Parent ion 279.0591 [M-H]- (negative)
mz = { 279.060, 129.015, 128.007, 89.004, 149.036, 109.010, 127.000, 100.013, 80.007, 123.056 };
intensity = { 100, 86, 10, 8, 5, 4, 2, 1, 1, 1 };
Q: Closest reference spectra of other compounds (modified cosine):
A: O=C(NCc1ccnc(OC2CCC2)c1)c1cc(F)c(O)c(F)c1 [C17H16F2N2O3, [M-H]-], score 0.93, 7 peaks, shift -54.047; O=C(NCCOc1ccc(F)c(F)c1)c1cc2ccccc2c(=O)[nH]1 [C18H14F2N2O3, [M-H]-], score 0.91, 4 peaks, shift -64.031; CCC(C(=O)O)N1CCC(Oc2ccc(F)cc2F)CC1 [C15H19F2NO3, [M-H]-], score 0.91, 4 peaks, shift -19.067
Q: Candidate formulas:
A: C13H10F2N2O3 (+1.5 ppm), C7H16Cl2F2N4O (-2.0 ppm), C11H15F2O4P (-4.4 ppm), C13H13ClF4 (+7.8 ppm), C21H9F (-8.8 ppm); 45 CHNOPSFCl formulas within 10 ppm
Q: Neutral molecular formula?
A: C13H10F2N2O3
Q: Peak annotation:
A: 149.036 C7H5N2O2-; 129.015 C6H3F2O-; 128.007 C6H2F2O-; 109.010 C6H2FO-; 89.004 C6HO-
Q: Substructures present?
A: amide, phenol, benzene ring, pyridine, aryl fluoride
Q: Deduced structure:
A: Cc1cc(NC(=O)c2cc(F)c(O)c(F)c2)c[nH]c1=O
Q: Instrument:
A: Bruker timsTOF Pro 2
Q: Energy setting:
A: stepped 20/40/60 eV
Q: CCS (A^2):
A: 164.2
